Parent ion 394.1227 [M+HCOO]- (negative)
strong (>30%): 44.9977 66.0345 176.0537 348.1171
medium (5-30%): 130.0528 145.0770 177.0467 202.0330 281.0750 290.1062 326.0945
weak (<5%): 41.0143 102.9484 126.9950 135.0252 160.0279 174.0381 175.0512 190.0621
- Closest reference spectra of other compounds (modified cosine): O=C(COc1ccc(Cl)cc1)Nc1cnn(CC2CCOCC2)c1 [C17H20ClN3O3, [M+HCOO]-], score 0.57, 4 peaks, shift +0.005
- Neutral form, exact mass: 349.1249
- Formula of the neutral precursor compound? C20H19N3OS
- Structure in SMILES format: Cn1ccc2cc(NC(=O)CC(c3ccsc3)n3cccc3)ccc21
- Which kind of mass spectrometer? Orbitrap ID-X, MSn scans merged into one pseudo-MS2
- Collision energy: stepped or merged NCE 15/20/40/60
